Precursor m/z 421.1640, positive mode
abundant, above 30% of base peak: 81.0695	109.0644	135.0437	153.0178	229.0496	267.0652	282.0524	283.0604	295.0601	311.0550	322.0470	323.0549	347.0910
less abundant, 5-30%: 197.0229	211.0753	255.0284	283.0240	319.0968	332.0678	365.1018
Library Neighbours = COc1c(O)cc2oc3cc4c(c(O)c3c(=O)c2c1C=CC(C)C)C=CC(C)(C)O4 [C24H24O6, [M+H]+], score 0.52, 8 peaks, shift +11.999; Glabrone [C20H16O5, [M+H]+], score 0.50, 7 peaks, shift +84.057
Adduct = [M+H]+
Candidate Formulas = C25H24O6 (-1.3 ppm), C14H26F2N2O10 (+2.8 ppm), C14H26ClN8O3P (+3.1 ppm); 95 CHNOPSFCl formulas within 5 ppm
Formula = C25H24O6
Fragments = 323.0549 C18H11O6+; 295.0601 C17H11O5+; 267.0652 C16H11O4+
Diagnostic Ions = 153.0178 = flavonoid A-ring RDA ion (1,3A+)
Smiles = CC(C)=CCc1c(-c2ccc(O)c3c2OC(C)(C)C=C3)oc2cc(O)cc(O)c2c1=O
Name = Kuwanon A
Main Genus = Morus
Instrument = Orbitrap ID-X
Collision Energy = NCE 60
